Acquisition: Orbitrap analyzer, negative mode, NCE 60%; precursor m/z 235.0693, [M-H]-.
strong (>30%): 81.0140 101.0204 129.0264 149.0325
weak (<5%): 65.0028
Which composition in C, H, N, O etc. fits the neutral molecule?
C9H11F3N2O2
Write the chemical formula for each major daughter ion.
149.0325 C5H4F3N2-, 129.0264 C5H3F2N2-
Enter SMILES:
Cc1cc(C(F)(F)F)nn1CC(C)C(=O)O
